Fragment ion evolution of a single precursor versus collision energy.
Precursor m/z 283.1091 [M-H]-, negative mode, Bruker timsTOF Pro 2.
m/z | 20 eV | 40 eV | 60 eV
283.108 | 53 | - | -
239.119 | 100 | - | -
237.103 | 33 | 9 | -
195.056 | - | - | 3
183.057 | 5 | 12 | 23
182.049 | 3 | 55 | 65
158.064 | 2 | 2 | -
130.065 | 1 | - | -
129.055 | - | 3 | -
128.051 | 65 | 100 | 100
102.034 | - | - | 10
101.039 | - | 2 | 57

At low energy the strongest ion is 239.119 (C15H15N2O-), but at high energy 128.051 (C9H6N-) outgrows it.
Fragments: 239.119 C15H15N2O-; 237.103 C15H13N2O-; 183.057 C11H7N2O-; 182.049 C11H6N2O-; 128.051 C9H6N-; 102.034 C7H4N-
Formula: C16H16N2O3
Smiles: c1cc2c(C(=O)NC(CC3CC3)C(=O)O)cccc2cn1
